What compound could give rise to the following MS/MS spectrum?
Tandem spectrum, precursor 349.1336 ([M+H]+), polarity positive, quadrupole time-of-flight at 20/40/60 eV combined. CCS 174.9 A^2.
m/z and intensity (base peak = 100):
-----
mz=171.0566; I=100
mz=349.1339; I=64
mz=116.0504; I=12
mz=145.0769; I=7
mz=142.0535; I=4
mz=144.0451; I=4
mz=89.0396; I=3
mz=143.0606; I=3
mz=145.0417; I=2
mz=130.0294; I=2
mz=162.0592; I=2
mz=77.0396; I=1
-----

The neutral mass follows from [M+H]+ as 349.1336 - 1.0073 = 348.1263 Da.
Within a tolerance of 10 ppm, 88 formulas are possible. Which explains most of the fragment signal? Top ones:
C16H18ClFN6 -0.7 ppm, 100%
C11H15F3N8O2 -2.0 ppm, 100%
C16H20N4O3S +2.0 ppm, 100%
C21H17FN2O2 -3.1 ppm, 100%
Tied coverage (C16H20N4O3S / C16H18ClFN6). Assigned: C16H20N4O3S | +2.0 ppm | RDBE 9
So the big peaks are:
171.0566 C10H7N2O+, loss of C6H14N2O2S
145.0769 C9H9N2+, loss of C7H12N2O3S
Give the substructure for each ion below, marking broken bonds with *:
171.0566 *C(=O)c1ccnn1-c1ccccc1
145.0769 *c1ccnn1-c1ccccc1
Output: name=N-[(1-methanesulfonylpyrrolidin-3-yl)methyl]-1-phenyl-1H-pyrazole-5-carboxamide; formula=C16H20N4O3S; smiles=CS(=O)(=O)N1CCC(CNC(=O)c2ccnn2-c2ccccc2)C1
